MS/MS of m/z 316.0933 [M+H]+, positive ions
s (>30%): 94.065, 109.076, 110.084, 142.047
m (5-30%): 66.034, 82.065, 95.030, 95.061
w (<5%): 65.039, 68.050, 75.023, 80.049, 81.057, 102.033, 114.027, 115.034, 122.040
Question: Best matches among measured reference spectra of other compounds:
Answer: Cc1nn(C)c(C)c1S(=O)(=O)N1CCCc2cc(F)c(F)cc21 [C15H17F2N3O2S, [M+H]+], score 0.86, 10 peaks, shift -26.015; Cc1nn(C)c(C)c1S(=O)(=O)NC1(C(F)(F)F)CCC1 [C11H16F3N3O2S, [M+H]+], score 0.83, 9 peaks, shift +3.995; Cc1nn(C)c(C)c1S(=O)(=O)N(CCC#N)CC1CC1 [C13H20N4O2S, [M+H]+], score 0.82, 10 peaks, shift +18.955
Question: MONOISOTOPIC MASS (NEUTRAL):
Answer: 315.0853
Question: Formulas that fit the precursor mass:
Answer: C13H15F2N3O2S (+2.3 ppm), C9H14N7O4P (+4.9 ppm), C10H19F2N3O2S2 (-8.4 ppm), C12H17N3O5S (-9.1 ppm); 51 CHNOPSFCl formulas within 10 ppm
Question: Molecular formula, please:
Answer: C13H15F2N3O2S
Question: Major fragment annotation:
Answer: 142.047 C7H6F2N+, 110.084 C6H10N2+, 109.076 C6H9N2+, 95.061 C5H7N2+, 95.030 C6H4F+, 94.065 C6H8N+, 80.049 C5H6N+
Question: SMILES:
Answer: c1cc(F)cc(N(C)S(=O)(=O)c2c(C)nn(C)c2C)c1F
Question: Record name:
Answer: N-(2,5-difluorophenyl)-N,1,3,5-tetramethyl-1H-pyrazole-4-sulfonamide
Question: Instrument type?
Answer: Bruker timsTOF Pro 2
Question: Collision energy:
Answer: 60 eV
Question: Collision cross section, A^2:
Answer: 163.4
